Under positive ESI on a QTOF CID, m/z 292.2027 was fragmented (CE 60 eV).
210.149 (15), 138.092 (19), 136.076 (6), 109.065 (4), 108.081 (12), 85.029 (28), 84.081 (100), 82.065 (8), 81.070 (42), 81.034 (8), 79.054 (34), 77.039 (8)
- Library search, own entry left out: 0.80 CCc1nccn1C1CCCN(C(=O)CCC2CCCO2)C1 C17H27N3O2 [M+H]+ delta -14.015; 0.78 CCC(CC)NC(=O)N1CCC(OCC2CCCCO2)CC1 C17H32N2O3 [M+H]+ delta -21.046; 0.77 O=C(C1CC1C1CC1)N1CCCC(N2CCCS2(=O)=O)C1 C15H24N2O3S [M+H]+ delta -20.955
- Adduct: [M+H]+
- Formulas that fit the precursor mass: C9H25N9S (+0.2 ppm), C13H26FN3O3 (-1.4 ppm), C16H25N3O2 (+2.6 ppm), C11H26ClN7 (+5.5 ppm), C9H22FN9O (+7.9 ppm); 9 CHNOPSFCl formulas within 10 ppm
- What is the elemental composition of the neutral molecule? C16H25N3O2
- Which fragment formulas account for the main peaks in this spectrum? 138.092 C8H12NO+; 85.029 C4H5O2+; 84.081 C5H10N+; 81.070 C6H9+; 79.054 C6H7+
- Moieties: amide; pyrrolidine; pyrazole
- Propose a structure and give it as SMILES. Cc1cnn(CC2CCCN2C(=O)CCC2CCCO2)c1
